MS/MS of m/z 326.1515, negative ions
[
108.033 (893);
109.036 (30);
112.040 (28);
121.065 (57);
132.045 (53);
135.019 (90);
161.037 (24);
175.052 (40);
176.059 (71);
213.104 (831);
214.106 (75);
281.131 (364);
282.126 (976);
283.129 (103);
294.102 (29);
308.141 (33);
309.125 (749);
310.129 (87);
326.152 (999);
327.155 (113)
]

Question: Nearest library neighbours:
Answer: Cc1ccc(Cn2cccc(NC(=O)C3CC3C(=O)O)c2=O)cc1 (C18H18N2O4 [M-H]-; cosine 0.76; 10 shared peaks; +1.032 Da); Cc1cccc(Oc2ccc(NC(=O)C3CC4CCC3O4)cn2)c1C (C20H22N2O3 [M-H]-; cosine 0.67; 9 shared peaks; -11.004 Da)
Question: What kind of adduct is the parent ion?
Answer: [M-H]-
Question: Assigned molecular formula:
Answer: C18H21N3O3
Question: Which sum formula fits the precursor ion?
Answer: C18H20N3O3-
Question: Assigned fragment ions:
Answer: 282.126 C16H16N3O2-; 213.104 C13H13N2O-; 108.033 C5H4N2O-
Question: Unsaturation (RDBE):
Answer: 10
Question: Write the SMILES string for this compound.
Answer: Cc1cccc(Oc2ccc(NC(=O)C3(N)CC(O)C3)cn2)c1C
Question: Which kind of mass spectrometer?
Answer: Bruker timsTOF Pro 2
Question: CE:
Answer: 20/40/60 eV combined
Question: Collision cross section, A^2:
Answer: 191.1
